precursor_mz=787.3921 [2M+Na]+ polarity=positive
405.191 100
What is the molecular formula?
C21H26N4O3
Best-matching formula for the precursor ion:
C42H52N8NaO6+
Which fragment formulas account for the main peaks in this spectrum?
405.191 C21H26N4NaO3+
MS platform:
Bruker timsTOF Pro 2
Which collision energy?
stepped 20/40/60 eV
CCS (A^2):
276.3
